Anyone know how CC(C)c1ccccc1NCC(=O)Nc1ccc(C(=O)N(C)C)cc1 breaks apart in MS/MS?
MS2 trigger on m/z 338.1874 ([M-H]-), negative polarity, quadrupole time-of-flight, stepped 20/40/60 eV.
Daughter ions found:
strong (>30%): 163.0879 [C9H11N2O-] 338.1876 [C20H24N3O2-]
medium (5-30%): 91.0434 [C6H5N-] 119.0377 [C7H5NO-] 148.0646 [C8H8N2O-]
weak (<5%): 147.0564 [C8H7N2O-]
